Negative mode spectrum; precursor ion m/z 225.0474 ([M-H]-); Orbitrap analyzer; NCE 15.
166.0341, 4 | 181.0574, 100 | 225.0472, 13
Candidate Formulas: C15H11Cl (-1.1 ppm), C10H8F2N2O2 (-3.1 ppm), C5H11FN4O3S (+4.8 ppm); 7 CHNOPSFCl formulas within 5 ppm
Formula: C10H8F2N2O2
Precursor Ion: C10H7F2N2O2-
Fragments: 181.0574 C9H7F2N2-; 166.0341 C8H4F2N2-
Smiles: Cc1nc2cc(F)c(F)cc2n1CC(=O)O
